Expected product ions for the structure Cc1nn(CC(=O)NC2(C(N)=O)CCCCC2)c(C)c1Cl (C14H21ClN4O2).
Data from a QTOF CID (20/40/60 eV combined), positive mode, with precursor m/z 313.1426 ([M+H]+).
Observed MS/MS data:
268.1220:100; 143.0376:85; 110.0970:11; 98.0974:6; 296.1167:5; 116.0268:4; 102.0113:4; 81.0705:3; 77.0395:3; 79.0549:2; 80.0504:2
Ion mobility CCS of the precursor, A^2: 172.8
